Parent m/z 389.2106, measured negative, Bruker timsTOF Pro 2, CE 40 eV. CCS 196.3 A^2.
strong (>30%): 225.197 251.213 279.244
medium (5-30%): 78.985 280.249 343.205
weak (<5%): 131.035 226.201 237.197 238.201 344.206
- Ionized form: [M+HCOO]-
- Which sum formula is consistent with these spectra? C17H32N2O3S
- Predicted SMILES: CC(C)(C)C1CCCC(NC(=O)CN2CCS(=O)(=O)CC2)CC1
- Name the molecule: N-(4-tert-butylcycloheptyl)-2-(1,1-dioxo-1lambda6-thiomorpholin-4-yl)acetamide
